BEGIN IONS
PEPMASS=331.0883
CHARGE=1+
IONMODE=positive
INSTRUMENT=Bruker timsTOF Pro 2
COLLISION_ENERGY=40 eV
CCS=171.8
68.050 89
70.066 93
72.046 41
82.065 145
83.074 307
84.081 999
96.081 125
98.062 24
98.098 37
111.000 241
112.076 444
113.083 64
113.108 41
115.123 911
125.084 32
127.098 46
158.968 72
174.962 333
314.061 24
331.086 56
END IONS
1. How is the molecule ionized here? [M+H]+
2. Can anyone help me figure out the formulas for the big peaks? 115.123 C6H15N2+; 112.076 C6H10NO+; 84.081 C5H10N+
3. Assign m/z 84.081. C5H10N+
4. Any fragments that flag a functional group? 70.066 = pyrrolinium (proline/pyrrolidine immonium)
5. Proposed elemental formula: C14H19ClN2O3S
6. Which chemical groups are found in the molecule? amide, secondary amine, benzene ring, pyrrolidine, aryl chloride
7. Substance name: 2-(4-chlorobenzenesulfonyl)-1-{3-[(methylamino)methyl]pyrrolidin-1-yl}ethan-1-one
8. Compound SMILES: CNCC1CCN(C(=O)CS(=O)(=O)c2ccc(Cl)cc2)C1
